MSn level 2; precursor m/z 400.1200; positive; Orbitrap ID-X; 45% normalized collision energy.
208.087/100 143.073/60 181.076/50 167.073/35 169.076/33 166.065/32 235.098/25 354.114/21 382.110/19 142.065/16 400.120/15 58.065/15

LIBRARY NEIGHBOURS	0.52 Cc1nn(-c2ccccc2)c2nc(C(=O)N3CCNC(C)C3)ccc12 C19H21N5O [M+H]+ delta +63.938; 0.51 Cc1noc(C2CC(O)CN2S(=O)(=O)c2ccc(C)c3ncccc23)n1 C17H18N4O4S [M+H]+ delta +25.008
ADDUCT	[M+H]+
NEUTRAL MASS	399.1132
FORMULA	C22H14FN5O2
FRAGMENTS	382.110 C22H13FN5O+, 354.114 C21H13FN5+, 142.065 C10H8N+
SMILES	O=C(O)c1ccc(-c2cnc3ncc(Cc4ccc5ncccc5c4)n3n2)cc1F
